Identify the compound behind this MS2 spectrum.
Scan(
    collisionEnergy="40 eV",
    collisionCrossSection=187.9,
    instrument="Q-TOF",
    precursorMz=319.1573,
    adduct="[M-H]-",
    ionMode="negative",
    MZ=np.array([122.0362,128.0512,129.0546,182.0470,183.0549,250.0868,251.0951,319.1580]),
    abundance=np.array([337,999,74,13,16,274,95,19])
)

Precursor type [M-H]-; M(neutral) = 319.1573 + 1.0073 = 320.1646 Da.
Got 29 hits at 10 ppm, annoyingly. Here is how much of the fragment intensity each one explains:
C16H21FN4O2 -0.9 ppm, 78%
C17H25N2O2P -2.5 ppm, 60%
C19H20N4O +2.7 ppm, 94%
C12H17FN10 +7.5 ppm, 62%
C16H24N4OS -7.8 ppm, 74%
With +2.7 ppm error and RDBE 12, C19H20N4O fits the fragments better than the alternatives.
Fragment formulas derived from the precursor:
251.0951 C14H11N4O-, loss of C5H8
250.0868 C14H10N4O-, loss of C5H9
128.0512 C9H6N-, loss of C10H13N3O
122.0362 C5H4N3O-, loss of C14H15N
Answer: C19H20N4O, Cc1c(NC(=O)c2cnc3ccccc3c2)cnn1C1CCCC1
